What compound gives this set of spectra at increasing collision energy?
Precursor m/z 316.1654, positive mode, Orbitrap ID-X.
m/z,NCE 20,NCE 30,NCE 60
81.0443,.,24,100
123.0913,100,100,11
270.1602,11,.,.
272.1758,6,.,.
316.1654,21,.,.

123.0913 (C7H11N2+) rules the low-energy spectrum, and 81.0443 (C4H5N2+) rules the high-energy one.
{"adduct": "[M+H]+", "formula": "C17H21N3O3", "smiles": "CC(C)n1ccc(CN2CCOc3ccccc3C2C(=O)O)n1"}
